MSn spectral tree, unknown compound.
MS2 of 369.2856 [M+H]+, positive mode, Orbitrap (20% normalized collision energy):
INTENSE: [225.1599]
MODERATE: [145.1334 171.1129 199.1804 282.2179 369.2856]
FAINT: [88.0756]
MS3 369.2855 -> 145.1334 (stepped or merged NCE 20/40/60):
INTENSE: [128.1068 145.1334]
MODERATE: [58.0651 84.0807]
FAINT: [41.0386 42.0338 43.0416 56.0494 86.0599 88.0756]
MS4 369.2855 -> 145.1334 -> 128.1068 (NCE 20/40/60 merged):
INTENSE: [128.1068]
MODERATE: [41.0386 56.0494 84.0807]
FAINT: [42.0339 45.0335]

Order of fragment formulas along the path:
C19H37N4O3+ -(C12H20N2O2)-> C7H17N2O+ -(H3N)-> C7H14NO+
{"formula": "C19H36N4O3", "smiles": "CC(CNC(=O)NCC1(N2CCOCC2)CCCCC1)N1CCOCC1"}
